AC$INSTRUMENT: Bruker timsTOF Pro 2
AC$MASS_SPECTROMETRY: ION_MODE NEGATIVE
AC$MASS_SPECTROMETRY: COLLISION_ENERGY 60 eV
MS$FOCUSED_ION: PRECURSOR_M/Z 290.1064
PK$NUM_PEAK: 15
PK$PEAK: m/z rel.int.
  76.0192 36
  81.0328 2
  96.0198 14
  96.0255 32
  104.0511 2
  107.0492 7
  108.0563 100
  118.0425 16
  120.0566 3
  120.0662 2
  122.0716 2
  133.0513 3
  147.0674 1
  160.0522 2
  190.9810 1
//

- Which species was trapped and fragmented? [M-H]-
- What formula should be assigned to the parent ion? C13H13FN5O2-
- Which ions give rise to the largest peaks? 120.0566 C6H6N3-, 108.0563 C5H6N3-, 96.0255 C5H3FN-, 96.0198 C3H2N3O-, 76.0192 C5H2N-
- Which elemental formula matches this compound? C13H14FN5O2
- Calc. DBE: 9
- Which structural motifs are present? amide; pyridine; aryl fluoride
- SMILES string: C(=O)(NCC1CCOC1c1ncn[nH]1)c1ncccc1F
